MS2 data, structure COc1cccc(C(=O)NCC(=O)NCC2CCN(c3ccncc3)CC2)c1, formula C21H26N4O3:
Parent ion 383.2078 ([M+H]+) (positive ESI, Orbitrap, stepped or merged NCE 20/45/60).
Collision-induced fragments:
dominant: 135.0439 [C8H7O2+] / 383.2074 [C21H27N4O3+]
intermediate: 95.0490 [C6H7O+] / 125.0596 / 175.1230 [C11H15N2+] / 192.1494 [C11H18N3+]
minor: 77.0384 [C6H5+] / 92.0255 [C6H4O+] / 107.0490 [C7H7O+]
